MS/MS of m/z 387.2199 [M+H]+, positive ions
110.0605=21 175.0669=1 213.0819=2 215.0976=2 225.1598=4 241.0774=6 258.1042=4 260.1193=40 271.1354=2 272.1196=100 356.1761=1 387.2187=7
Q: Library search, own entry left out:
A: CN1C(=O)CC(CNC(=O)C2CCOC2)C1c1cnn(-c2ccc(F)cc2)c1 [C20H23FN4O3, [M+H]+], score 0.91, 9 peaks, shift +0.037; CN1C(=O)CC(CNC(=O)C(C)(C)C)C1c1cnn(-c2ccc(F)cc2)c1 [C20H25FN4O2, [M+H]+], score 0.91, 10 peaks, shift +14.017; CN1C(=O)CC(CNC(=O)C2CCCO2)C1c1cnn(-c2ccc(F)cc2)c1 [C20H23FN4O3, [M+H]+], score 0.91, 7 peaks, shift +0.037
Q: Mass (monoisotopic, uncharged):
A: 386.2118
Q: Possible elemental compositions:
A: C18H28F2N4O3 (-0.8 ppm), C21H27FN4O2 (+2.1 ppm), C19H26F4N4 (+8.5 ppm), C17H23FN10 (+9.1 ppm); 66 CHNOPSFCl formulas within 10 ppm
Q: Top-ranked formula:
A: C21H27FN4O2
Q: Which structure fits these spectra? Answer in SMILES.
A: C1(=O)CC(CNC(=O)CCC(C)C)C(c2cnn(-c3ccc(F)cc3)c2)N1C
Q: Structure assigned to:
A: N-{[(2R,3S)-2-[1-(4-fluorophenyl)-1H-pyrazol-4-yl]-1-methyl-5-oxopyrrolidin-3-yl]methyl}-4-methylpentanamide
Q: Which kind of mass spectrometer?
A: Bruker timsTOF Pro 2
Q: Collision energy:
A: 20 eV
Q: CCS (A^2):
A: 204.5
